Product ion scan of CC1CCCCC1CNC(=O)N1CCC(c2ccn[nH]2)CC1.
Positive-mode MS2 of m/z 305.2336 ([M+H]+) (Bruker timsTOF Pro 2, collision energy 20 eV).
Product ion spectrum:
strong (>30%): 152.119 178.098 305.234
medium (5-30%): 128.144 135.092
Ion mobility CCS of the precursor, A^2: 176.4
